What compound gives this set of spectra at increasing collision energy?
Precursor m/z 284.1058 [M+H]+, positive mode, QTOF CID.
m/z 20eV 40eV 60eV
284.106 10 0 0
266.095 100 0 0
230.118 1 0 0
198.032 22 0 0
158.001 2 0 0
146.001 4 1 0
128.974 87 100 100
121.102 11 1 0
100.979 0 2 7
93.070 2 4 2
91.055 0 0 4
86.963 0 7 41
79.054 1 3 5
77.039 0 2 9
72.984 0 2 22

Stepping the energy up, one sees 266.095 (C14H17ClNO2+) lose its lead to 128.974 (C5H2ClO2+).
{"fragments": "266.095 C14H17ClNO2+; 198.032 C9H9ClNO2+; 128.974 C5H2ClO2+; 121.102 C9H13+; 72.984 C3H2Cl+", "formula": "C14H18ClNO3", "smiles": "O=C(c1ccoc1Cl)N1CCCC1C1CCCC1O"}
